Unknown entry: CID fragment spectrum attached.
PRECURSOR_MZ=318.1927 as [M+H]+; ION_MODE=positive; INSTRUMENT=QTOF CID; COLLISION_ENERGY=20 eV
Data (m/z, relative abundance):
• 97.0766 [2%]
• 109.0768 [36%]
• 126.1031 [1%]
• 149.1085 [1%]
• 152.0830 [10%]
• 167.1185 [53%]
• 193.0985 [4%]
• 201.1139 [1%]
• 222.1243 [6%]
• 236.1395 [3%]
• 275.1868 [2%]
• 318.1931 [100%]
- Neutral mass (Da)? 317.1852
- Give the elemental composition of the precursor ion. C16H24N5O2+
- Formula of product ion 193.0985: C10H13N2O2+
- Candidate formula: C16H23N5O2
- What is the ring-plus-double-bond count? 8
- SMILES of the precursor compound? Cc1cc(CNC(=O)C2CCCOC2c2ccnn2C)n(C)n1
